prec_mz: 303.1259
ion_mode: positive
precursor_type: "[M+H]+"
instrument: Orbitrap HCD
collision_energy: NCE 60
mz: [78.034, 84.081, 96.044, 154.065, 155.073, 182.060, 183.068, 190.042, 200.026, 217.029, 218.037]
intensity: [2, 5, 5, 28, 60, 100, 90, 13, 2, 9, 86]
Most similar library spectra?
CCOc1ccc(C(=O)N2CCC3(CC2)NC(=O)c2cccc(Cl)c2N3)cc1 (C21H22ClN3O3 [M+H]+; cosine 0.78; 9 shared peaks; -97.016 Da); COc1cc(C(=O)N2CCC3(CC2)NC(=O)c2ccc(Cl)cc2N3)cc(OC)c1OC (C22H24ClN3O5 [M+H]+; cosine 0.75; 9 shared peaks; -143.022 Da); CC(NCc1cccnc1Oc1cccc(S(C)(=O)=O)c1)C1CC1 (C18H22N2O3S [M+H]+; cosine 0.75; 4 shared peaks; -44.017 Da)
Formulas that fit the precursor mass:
C17H19ClN2O (+0.1 ppm), C16H19N2O2P (+0.7 ppm), C8H23N4O4PS (+2.8 ppm), C13H20FN2O3P (-3.1 ppm), C12H19ClF4N2 (+4.4 ppm); 19 CHNOPSFCl formulas within 5 ppm
Assigned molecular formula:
C17H19ClN2O
Fragmentation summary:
218.037 C12H9ClNO+; 217.029 C12H8ClNO+; 190.042 C11H9ClN+; 182.060 C12H8NO+; 155.073 C11H9N+; 154.065 C11H8N+; 96.044 C5H6NO+; 84.081 C5H10N+
Motif-indicating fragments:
84.081 = tetrahydropyridinium (piperidine type)
Top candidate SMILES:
Clc1ccccc1Oc1ncccc1CN1CCCCC1
